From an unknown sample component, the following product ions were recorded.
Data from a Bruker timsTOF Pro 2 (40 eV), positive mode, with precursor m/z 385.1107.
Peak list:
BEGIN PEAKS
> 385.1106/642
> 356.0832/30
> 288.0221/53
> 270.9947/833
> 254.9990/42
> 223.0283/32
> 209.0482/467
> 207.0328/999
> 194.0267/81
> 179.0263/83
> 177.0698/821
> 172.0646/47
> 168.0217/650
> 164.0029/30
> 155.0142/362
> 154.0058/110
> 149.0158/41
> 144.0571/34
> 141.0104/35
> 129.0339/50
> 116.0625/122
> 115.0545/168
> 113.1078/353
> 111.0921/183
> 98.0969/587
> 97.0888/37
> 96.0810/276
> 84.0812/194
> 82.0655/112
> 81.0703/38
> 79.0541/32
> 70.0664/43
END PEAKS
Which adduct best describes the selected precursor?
[M+H]+
Predicted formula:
C16H21ClN4O3S
What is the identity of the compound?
1-(5-chloro-2-methoxyphenyl)-N-[(piperidin-3-yl)methyl]-1H-pyrazole-4-sulfonamide
Compound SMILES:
COc1ccc(Cl)cc1-n1cc(S(=O)(=O)NCC2CCCNC2)cn1
